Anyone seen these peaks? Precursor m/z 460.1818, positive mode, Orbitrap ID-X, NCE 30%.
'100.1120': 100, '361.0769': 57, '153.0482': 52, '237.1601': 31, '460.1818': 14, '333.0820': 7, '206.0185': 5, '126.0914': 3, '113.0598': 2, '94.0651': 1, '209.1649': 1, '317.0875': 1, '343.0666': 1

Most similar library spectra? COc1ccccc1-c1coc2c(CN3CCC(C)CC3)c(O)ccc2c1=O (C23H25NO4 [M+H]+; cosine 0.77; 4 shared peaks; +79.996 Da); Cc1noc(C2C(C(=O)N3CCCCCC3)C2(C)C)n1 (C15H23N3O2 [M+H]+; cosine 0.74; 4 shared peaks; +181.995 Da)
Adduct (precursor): [M+H]+
Formula: C22H26FN5O3S
What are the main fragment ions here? 361.0769 C16H14FN4O3S+, 333.0820 C15H14FN4O2S+, 237.1601 C13H21N2O2+, 206.0185 C9H5FN3S+, 126.0914 C7H12NO+, 100.1120 C6H14N+
Structural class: Benzenoids > Benzene and substituted derivatives > Anilides
Notes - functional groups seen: amide; benzene ring; piperidine; aryl fluoride
Annotation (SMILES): CC1CCN(C(=O)C2CCCN(C(=O)c3nnc(C(=O)Nc4ccc(F)cc4)s3)C2)CC1
Can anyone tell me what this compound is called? N-(4-fluorophenyl)-5-[3-(4-methylpiperidine-1-carbonyl)piperidine-1-carbonyl]-1,3,4-thiadiazole-2-carboxamide
